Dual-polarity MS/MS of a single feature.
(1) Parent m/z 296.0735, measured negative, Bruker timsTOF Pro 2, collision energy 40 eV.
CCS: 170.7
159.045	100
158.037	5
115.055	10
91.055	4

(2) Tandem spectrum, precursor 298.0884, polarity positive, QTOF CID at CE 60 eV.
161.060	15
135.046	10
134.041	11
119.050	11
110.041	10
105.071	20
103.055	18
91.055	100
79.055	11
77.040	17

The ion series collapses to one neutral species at 297.0808 from 296.0735 as [M-H]-; 297.0811 from 298.0884 as [M+H]+.
1. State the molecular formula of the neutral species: C17H12FNO3
2. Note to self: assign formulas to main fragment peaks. from the [M+H]+ precursor, 110.041 C6H5FN+
3. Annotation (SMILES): Fc1ccc(NC(=O)c2cc(=O)c3cc(C)ccc3o2)cc1
